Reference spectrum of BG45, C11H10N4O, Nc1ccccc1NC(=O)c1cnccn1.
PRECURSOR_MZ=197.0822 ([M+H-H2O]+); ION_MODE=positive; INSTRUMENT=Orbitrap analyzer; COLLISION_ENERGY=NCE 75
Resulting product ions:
52.0181	17%
65.0384	100%
79.0288	3% <C4H3N2+>
86.0033	64%
92.0493	38% <C6H6N+>
116.0493	2%
119.0602	12% <C7H7N2+>
143.0603	6%
144.0555	4%
170.0716	5% <C10H8N3+>
197.0824	9% <C11H9N4+>
